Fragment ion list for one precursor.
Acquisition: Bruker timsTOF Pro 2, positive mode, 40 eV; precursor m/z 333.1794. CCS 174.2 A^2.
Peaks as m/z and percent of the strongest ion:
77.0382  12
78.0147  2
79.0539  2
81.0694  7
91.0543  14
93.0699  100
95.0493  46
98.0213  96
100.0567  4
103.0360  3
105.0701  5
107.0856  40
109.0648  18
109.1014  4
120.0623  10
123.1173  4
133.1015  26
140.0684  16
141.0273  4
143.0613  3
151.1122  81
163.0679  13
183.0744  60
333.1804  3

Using [M+H]+, the arithmetic 333.1794 - 1.0073 gives 332.1721 Da for M.
36 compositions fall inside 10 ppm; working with C16H23F3N2O2 (+2.9 ppm; RDBE 5).
With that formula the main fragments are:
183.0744 C6H10F3N2O+, loss of C10H14O
151.1122 C10H15O+, loss of C6H9F3N2O
140.0684 C5H9F3N+, loss of C11H15NO2
133.1015 C10H13+, loss of C6H11F3N2O2
109.0648 C7H9O+, loss of C9H15F3N2O
107.0856 C8H11+, loss of C8H13F3N2O2
98.0213 C2H3F3N+, loss of C14H21NO2
95.0493 C6H7O+, loss of C10H17F3N2O
93.0699 C7H9+, loss of C9H15F3N2O2
Bond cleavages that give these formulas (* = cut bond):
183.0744 *NC(=O)NC(C1CC1)C(F)(F)F
151.1122 *C12CC3CC(C1)CC(O)(C3)C2
140.0684 *NC(C1CC1)C(F)(F)F
133.1015 *C12CC3CC(C1)CC(*)(C3)C2
It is 3-(1-cyclopropyl-2,2,2-trifluoroethyl)-1-(3-hydroxyadamantan-1-yl)urea, C16H23F3N2O2; SMILES string O=C(NC(C1CC1)C(F)(F)F)NC12CC3CC(CC(O)(C3)C1)C2.
